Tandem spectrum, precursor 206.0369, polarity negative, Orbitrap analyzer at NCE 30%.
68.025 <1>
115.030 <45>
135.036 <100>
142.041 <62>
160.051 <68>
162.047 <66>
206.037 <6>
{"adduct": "[M-H]-", "candidate_formulas": "C9H6FN3O2 (-1.1 ppm), C10H10NO2P (-3.6 ppm), C12H5N3O (+4.4 ppm), C11H10ClNO (-4.4 ppm)", "formula": "C9H6FN3O2", "fragments": "162.047 C8H5FN3-, 142.041 C8H4N3-", "neutral_losses": "CO2 (carbon dioxide) to 162.047", "smiles": "O=C(O)c1ccc(-n2cncn2)c(F)c1", "name": "3-fluoro-4-(1H-1,2,4-triazol-1-yl)benzoic acid"}
